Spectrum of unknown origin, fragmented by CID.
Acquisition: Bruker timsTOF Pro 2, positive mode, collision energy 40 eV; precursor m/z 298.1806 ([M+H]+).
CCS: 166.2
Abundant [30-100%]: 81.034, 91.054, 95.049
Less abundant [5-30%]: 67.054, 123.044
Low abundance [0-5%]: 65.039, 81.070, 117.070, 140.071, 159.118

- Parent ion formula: C19H24NO2+
- Propose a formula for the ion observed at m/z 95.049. C6H7O+
- To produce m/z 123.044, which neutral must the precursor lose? C12H17N
- Which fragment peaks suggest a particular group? 91.054 = benzyl/tropylium
- Determine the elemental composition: C19H23NO2
- IHD? 9
- Structure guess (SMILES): O=C(CCc1ccoc1)NC1(Cc2ccccc2)CCCC1
